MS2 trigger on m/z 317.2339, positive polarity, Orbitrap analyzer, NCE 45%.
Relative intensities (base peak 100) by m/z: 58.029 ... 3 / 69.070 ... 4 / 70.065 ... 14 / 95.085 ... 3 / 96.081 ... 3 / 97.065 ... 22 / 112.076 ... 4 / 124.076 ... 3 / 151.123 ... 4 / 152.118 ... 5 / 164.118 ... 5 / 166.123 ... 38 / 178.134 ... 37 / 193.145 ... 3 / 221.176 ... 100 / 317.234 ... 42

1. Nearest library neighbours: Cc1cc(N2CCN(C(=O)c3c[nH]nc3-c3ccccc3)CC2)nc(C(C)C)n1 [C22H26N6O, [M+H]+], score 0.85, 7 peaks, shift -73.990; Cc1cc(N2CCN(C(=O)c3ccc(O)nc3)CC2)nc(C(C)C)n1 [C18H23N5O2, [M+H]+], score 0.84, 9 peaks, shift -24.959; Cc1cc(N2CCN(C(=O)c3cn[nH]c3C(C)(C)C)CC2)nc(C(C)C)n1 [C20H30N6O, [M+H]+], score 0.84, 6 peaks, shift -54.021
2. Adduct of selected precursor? [M+H]+
3. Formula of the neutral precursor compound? C18H28N4O
4. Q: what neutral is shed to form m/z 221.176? C6H8O
5. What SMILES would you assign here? Cc1cc(N2CCN(C(=O)C3CC3(C)C)CC2)nc(C(C)C)n1
